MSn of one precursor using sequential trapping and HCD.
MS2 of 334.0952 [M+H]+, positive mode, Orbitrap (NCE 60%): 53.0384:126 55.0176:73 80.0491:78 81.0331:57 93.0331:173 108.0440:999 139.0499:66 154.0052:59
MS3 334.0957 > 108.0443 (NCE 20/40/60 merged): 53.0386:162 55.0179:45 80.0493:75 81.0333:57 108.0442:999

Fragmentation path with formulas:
C16H17ClN3O3+ -(C10H11ClN2O2)-> C6H6NO+
Elemental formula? C16H16ClN3O3. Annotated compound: N-(2-chlorophenyl)-4-{2-[1-(2-furyl)ethylidene]hydrazino}-4-oxobutanamide. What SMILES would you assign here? CC(=NNC(=O)CCC(=O)Nc1ccccc1Cl)c1ccco1.
